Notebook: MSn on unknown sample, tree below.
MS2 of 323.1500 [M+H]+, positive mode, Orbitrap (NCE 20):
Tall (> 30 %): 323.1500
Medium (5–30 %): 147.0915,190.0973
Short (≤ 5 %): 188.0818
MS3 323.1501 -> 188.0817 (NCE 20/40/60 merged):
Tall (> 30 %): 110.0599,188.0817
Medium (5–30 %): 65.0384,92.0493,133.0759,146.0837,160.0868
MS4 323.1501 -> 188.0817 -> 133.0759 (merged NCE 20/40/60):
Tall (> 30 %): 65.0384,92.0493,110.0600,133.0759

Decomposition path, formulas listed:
C18H19N4O2+ -(C8H9NO)-> C10H10N3O+ -(C2HNO)-> C8H9N2+
formula	C18H18N4O2
smiles	Cc1ccc2nc(C)c(C(=O)NN=Cc3ccccc3OC)n2c1
